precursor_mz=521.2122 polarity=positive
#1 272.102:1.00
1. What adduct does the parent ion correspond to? [2M+Na]+
2. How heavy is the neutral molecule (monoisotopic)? 249.1113
3. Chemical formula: C12H15N3O3
4. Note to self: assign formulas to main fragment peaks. 272.102 C12H15N3NaO3+
5. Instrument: Bruker timsTOF Pro 2
6. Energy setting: stepped 20/40/60 eV
7. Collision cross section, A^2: 220.4
